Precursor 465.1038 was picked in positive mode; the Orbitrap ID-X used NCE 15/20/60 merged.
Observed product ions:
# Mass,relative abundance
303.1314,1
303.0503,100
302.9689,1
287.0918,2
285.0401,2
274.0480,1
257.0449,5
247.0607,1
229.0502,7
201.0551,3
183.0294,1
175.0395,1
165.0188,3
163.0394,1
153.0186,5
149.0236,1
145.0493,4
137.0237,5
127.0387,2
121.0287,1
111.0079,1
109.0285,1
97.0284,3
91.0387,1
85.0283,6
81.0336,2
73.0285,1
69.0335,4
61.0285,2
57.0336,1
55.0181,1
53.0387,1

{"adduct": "[M+H]+", "neutral_mass": "464.0955", "formula": "C21H20O12", "class": "Phenylpropanoids and polyketides > Flavonoids > Flavonoid glycosides", "np_class": "Shikimates and Phenylpropanoids / Flavonoids", "smiles": "O=c1c(OC2OC(CO)C(O)C(O)C2O)c(-c2ccc(O)c(O)c2)oc2cc(O)cc(O)c12", "reported_from": "Hypericum perforatum, Malus pumila, Malus domestica, Crataegus monogyna and others"}
